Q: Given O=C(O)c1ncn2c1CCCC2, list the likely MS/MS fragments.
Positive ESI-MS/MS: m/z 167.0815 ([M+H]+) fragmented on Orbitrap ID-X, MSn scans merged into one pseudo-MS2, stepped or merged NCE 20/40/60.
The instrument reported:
    [51.023:0.05]
    [67.054:0.06]
    [77.038:0.03]
    [80.037:0.02]
    [80.049:0.03]
    [81.045:0.02]
    [94.065:0.14]
    [95.049:0.07]
    [104.049:0.03]
    [121.076:0.05]
    [149.071:0.06]
    [167.082:1.00]
